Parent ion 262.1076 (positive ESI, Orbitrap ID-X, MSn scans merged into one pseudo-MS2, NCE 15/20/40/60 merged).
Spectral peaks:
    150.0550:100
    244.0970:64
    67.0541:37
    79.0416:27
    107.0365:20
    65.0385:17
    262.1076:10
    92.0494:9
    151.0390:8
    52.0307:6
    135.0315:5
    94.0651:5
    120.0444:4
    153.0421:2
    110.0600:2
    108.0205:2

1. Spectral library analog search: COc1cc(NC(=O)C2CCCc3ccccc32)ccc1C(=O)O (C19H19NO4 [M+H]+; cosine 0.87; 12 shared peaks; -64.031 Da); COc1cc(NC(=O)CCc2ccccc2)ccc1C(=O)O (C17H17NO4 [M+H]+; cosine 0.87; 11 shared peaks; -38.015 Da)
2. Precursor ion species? [M+H]+
3. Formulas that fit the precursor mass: C6H17ClFN5O3 (-0.3 ppm), C14H15NO4 (+0.8 ppm), C7H12F5N5 (-3.7 ppm); 10 CHNOPSFCl formulas within 5 ppm
4. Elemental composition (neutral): C14H15NO4
5. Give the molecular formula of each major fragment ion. 244.0970 C14H14NO3+, 150.0550 C8H8NO2+, 107.0365 C6H5NO+, 79.0416 C5H5N+, 67.0541 C5H7+
6. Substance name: 4-(cyclopent-3-ene-1-amido)-2-methoxybenzoic acid
7. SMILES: COc1cc(NC(=O)C2CC=CC2)ccc1C(=O)O
